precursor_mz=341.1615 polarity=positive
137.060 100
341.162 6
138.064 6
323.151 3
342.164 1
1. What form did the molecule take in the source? [M+H]+
2. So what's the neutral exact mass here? 340.1535
3. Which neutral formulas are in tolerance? C18H20N4O3 (+2.0 ppm), C12H21N8O2P (+5.0 ppm), C11H25FN6OS2 (+7.9 ppm), C13H18F2N8O (-8.6 ppm); 50 CHNOPSFCl formulas within 10 ppm
4. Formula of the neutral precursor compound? C18H20N4O3
5. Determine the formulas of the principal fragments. 137.060 C8H9O2+
6. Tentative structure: Cc1oc(C)c(C(=O)Nc2cccc(OCCn3cncn3)c2)c1C
7. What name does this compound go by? 2,4,5-trimethyl-N-{3-[2-(1H-1,2,4-triazol-1-yl)ethoxy]phenyl}furan-3-carboxamide
8. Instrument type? Bruker timsTOF Pro 2
9. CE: 20 eV
10. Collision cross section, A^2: 179.6
